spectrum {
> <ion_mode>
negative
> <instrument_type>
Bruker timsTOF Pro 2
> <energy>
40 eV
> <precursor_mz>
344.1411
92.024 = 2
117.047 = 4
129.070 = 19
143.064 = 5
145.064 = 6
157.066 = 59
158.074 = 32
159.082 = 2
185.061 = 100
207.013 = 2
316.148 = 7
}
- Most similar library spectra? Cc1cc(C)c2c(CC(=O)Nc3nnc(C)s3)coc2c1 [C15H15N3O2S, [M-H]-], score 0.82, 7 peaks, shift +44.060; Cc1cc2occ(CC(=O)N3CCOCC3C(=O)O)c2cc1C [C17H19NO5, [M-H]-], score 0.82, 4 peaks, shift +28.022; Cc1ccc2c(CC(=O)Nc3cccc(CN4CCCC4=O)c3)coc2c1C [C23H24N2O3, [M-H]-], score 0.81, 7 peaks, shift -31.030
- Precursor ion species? [M-H]-
- Monoisotopic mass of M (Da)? 345.1477
- Which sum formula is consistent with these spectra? C21H19N3O2
- Assigned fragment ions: 185.061 C12H9O2-; 158.074 C9H8N3-; 157.066 C11H9O-
- Exam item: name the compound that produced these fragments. 7-ethyl-4-{[(1-phenyl-1H-pyrazol-3-yl)amino]methyl}-2H-chromen-2-one
- Annotated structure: CCc1ccc2c(CNc3ccn(-c4ccccc4)n3)cc(=O)oc2c1
